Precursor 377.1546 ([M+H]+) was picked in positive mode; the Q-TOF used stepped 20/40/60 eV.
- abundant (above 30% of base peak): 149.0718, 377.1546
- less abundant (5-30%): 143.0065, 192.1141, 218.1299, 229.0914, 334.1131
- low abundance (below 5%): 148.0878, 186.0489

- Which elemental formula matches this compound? C19H22ClFN4O
- Canonical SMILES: O=C(c1[nH]nc2c1CCCC2)N1CCN(Cc2c(F)cccc2Cl)CC1
- State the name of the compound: 3-{4-[(2-chloro-6-fluorophenyl)methyl]piperazine-1-carbonyl}-4,5,6,7-tetrahydro-2H-indazole
